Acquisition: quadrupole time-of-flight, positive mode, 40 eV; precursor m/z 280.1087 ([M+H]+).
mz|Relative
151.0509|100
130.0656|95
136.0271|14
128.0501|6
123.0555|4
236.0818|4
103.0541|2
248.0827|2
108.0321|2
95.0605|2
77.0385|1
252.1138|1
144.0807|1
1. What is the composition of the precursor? C16H14N3O2+
2. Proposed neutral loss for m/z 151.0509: C9H7N
3. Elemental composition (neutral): C16H13N3O2
4. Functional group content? amide; methoxy; benzene ring; pyridine
5. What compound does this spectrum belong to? N-(4-methoxypyridin-3-yl)quinoline-2-carboxamide
6. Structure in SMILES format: c1(C(=O)Nc2cnccc2OC)ccc2ccccc2n1
